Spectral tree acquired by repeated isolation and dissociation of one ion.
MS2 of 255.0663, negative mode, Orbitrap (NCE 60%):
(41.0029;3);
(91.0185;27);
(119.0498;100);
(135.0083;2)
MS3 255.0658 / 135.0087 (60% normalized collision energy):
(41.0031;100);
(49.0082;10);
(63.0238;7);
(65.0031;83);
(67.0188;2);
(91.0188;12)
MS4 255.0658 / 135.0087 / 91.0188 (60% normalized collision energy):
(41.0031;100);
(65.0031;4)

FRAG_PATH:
C15H11O4-, minus C8H8O gives C7H3O3-, minus CO2 gives C6H3O-
Q: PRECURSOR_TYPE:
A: [M-H]-
Q: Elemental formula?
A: C15H12O4
Q: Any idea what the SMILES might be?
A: O=C1CC(c2ccc(O)cc2)Oc2cc(O)ccc21
Q: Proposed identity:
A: Liquiritigenin
